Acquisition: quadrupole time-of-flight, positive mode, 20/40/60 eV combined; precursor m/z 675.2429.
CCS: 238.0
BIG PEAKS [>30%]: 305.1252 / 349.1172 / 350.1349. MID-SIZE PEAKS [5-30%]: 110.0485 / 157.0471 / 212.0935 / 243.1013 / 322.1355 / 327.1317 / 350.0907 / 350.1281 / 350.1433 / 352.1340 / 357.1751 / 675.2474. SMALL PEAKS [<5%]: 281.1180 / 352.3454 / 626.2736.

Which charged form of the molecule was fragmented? [2M+Na]+. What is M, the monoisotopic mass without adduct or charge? 326.1267. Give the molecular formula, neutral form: C18H18N2O4. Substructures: carboxylic acid; amide; methoxy; benzene ring; pyridine. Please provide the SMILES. COc1ccc2c(c1)N(C(=O)c1ccnc(C(=O)O)c1)CCCC2.
